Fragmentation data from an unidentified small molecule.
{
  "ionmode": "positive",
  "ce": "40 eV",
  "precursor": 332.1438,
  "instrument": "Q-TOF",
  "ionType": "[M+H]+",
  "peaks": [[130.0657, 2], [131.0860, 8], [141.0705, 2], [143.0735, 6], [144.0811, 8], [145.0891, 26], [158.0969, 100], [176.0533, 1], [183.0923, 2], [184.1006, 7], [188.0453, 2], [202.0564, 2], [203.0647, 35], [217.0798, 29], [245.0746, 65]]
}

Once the [M+H]+ adduct is accounted for, M = 332.1438 - 1.0073 = 331.1365 Da.
formula_candidates=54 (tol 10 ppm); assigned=C17H21N3O2S; error=+3.2 ppm; rdbe=9
Subformula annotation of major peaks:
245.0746 C13H13N2OS+, loss of morpholine (C4H9NO)
217.0798 C12H13N2S+, loss of C5H9NO2
203.0647 C11H11N2S+, loss of C6H11NO2
Annotated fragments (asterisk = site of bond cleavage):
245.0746 *C(=O)CSc1nccn1-c1cc(C)cc(C)c1
217.0798 *CSc1nccn1-c1cc(C)cc(C)c1
203.0647 *Sc1nccn1-c1cc(C)cc(C)c1
Solution: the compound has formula C17H21N3O2S and SMILES Cc1cc(C)cc(-n2ccnc2SCC(=O)N2CCOCC2)c1.
